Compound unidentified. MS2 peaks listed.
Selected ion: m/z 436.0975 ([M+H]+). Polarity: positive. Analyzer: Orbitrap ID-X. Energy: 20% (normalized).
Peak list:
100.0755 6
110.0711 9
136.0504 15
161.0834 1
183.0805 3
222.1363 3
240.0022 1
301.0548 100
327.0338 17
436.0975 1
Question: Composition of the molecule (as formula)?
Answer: C18H22BrN5O3
Question: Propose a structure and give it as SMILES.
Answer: Cc1cnc(NC(=O)Nc2cc(Br)c(C)cc2OCC2CNCCO2)cn1
Question: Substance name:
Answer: Rabusertib
